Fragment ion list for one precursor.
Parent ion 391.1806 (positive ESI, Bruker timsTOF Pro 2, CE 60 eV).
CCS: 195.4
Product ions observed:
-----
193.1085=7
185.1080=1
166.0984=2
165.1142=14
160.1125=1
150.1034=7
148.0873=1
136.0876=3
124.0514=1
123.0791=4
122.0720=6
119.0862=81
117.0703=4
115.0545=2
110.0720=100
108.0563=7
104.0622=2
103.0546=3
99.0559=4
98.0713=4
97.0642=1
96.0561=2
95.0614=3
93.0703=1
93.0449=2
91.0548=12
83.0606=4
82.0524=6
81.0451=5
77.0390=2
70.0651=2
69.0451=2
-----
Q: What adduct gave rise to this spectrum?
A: [M+H]+
Q: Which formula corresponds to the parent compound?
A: C19H26N4O3S
Q: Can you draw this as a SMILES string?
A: Cc1cc(C)cc(CN(C2CCCN(c3ccnn3C)C2=O)S(C)(=O)=O)c1
